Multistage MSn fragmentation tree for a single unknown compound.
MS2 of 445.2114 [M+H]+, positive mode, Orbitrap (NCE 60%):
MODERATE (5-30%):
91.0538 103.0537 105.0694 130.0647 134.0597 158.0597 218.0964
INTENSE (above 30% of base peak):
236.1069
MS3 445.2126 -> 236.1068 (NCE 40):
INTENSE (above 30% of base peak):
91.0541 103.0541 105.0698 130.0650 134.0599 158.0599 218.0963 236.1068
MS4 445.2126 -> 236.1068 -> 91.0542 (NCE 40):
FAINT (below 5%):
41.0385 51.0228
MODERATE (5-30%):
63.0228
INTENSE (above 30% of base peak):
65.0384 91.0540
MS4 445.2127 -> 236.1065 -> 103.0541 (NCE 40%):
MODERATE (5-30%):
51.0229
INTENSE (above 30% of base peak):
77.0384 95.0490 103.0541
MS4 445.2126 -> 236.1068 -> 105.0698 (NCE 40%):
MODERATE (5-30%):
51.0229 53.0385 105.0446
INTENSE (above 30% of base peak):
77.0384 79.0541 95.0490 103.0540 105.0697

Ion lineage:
C27H29N2O4+ -(C11H15NO3)-> C16H14NO+ -(C9H7NO)-> C7H7+
C27H29N2O4+ -(C11H15NO3)-> C16H14NO+ -(C8H7NO)-> C8H7+
C27H29N2O4+ -(C11H15NO3)-> C16H14NO+ -(C8H5NO)-> C8H9+
Formula: C27H28N2O4
Smiles: COc1ccc(CCNC(=O)C(Cc2ccccc2)N2Cc3ccccc3C2=O)cc1OC
